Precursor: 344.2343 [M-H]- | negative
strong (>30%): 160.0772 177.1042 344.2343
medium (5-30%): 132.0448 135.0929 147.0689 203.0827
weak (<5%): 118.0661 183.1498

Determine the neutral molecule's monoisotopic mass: 345.2416. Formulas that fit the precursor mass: C20H31N3O2 (-0.1 ppm), C17H32FN3O3 (-3.5 ppm), C15H31F4N3O (+3.6 ppm), C19H36ClNO2 (-5.4 ppm), C18H30F3N3 (+6.9 ppm); 12 CHNOPSFCl formulas within 10 ppm. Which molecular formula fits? C20H31N3O2. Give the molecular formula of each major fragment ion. 177.1042 C10H13N2O-; 160.0772 C10H10NO-; 147.0689 C9H9NO-. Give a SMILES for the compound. CC(=O)Nc1ccc(CCNC(=O)NC2CCC(C)(C)CC2C)cc1. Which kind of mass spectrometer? Bruker timsTOF Pro 2. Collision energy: stepped 20/40/60 eV. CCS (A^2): 183.3.
